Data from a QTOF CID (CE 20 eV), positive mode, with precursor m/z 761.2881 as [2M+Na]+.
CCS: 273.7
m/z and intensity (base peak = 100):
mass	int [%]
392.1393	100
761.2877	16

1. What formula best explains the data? C20H20FN3O3
2. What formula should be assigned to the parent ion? C40H40F2N6NaO6+
